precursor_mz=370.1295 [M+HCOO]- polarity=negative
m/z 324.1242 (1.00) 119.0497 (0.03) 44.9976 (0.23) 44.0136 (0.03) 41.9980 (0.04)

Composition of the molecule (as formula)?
C19H19NO4
Annotated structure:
COc1cccc2cc(C(=O)NCCC(O)c3ccccc3)oc12
MS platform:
Orbitrap ID-X
Energy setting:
20% (normalized)
